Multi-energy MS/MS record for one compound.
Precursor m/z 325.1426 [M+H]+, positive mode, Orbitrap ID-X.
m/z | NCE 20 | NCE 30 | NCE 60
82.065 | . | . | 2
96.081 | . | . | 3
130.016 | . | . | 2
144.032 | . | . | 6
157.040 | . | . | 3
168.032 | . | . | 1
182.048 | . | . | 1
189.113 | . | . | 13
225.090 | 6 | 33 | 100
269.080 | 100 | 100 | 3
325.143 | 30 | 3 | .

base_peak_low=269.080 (C11H14ClN4O2+); base_peak_high=225.090 (C10H14ClN4+)
1. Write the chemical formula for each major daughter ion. 269.080 C11H14ClN4O2+, 225.090 C10H14ClN4+, 189.113 C10H13N4+
2. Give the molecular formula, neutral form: C15H21ClN4O2
3. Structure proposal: CC(C)(C)OC(=O)N1C2CCC1CN(c1ccnc(Cl)n1)C2
